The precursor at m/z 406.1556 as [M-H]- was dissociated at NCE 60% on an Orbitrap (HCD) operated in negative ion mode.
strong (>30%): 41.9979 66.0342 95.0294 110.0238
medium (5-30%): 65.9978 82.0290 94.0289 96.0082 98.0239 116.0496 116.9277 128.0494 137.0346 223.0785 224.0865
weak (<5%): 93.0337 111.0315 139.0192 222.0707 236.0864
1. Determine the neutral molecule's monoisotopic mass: 407.1645
2. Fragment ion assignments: 110.0238 C5H4NO2-; 95.0294 C6H4F-; 82.0290 C4H4NO-; 66.0342 C4H4N-; 41.9979 CNO-
3. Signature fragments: 41.9979 = cyanate
4. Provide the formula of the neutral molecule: C23H22FN3O3
5. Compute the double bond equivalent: 14
6. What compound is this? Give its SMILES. COc1cc(CCC(=O)NCC(c2ccc(F)cc2)c2c[nH]c3ccccc23)on1
7. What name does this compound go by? N-[2-(4-fluorophenyl)-2-(1H-indol-3-yl)ethyl]-3-(3-methoxy-1,2-oxazol-5-yl)propanamide
